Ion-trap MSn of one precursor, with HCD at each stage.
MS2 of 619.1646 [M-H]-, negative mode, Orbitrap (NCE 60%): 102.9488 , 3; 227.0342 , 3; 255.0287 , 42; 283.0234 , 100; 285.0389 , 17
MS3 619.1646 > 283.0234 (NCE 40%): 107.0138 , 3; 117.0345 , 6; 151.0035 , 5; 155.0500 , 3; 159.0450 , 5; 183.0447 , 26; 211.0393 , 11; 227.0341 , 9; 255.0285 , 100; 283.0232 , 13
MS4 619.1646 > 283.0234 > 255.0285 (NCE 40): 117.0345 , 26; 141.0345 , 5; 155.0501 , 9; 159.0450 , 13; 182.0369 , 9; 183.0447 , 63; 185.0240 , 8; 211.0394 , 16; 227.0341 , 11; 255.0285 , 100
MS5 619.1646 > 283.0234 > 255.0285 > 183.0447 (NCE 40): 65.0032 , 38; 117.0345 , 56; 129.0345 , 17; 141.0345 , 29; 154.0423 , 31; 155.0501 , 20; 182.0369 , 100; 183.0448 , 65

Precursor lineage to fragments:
C29H31O15- -(C14H24O9)-> C15H7O6- -(CO)-> C14H7O5-
Formula: C29H32O15
Np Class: Shikimates and Phenylpropanoids / Flavonoids / Flavonols
Smiles: CC(=O)OC1C(O)C(C)OC(Oc2c(-c3ccc(O)cc3)oc3cc(OC4OC(C)C(O)C(O)C4O)cc(O)c3c2=O)C1O
Reported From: Psacalium megaphyllum
